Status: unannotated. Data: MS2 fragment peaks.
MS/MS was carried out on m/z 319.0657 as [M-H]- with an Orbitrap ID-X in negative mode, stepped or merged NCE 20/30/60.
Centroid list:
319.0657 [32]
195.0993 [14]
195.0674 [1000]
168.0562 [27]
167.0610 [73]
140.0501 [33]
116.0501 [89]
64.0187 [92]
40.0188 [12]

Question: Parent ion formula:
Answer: C17H11N4OS-
Question: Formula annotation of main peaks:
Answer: 195.0674 C11H7N4-
Question: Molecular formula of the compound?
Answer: C17H12N4OS
Question: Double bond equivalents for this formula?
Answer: 14
Question: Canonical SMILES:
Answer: Oc1ccc(Sc2ccc3nnc(-c4ccccc4)n3n2)cc1
